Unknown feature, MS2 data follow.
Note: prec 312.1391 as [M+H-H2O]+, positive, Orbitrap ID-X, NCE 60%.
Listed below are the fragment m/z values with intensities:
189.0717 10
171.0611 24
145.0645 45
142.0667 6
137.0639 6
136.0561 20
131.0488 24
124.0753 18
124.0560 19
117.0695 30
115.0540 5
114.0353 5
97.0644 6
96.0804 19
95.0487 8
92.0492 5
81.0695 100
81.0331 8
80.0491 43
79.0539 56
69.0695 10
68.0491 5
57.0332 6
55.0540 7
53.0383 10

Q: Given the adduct [M+H-H2O]+, what is the neutral mass? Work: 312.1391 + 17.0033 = 329.1424 Da.
Elemental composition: C17H20BNO5, -3.2 ppm, RDBE 9.
Which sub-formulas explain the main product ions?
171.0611 C10H8BO2+, loss of C7H11NO2
145.0645 C10H9O+, loss of C7H10BNO3
131.0488 C9H7O+, loss of C8H12BNO3
117.0695 C9H9+, loss of C8H10BNO4
81.0695 C6H9+, loss of C11H10BNO4
80.0491 C5H6N+, loss of C12H13BO4
79.0539 C6H7+, loss of C11H12BNO4
Taken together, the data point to C1C2CCC(O2)C1C(=O)NC(Cc1coc2ccccc12)B(O)O (C17H20BNO5).
